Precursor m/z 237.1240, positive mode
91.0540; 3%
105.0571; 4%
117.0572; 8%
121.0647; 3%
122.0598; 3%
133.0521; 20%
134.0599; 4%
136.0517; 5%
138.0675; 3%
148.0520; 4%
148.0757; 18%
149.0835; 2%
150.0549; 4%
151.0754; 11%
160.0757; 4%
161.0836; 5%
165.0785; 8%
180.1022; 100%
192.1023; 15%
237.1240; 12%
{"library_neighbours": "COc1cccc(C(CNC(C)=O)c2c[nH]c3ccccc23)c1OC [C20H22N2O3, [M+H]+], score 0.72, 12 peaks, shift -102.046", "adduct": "[M+H-H2O]+", "neutral_mass": "254.1267", "formula": "C12H18N2O4", "precursor_ion": "C12H17N2O3+", "neutral_losses": "CH3NO (formamide (or NH3 + CO)) to 192.1023", "rdbe": "5", "class": "Benzene and substituted derivatives / Methoxybenzenes", "name": "midodrine", "smiles": "COc1ccc(OC)c(C(O)CNC(=O)CN)c1", "instrument": "Orbitrap ID-X", "collision_energy": "stepped or merged NCE 20/30/60"}
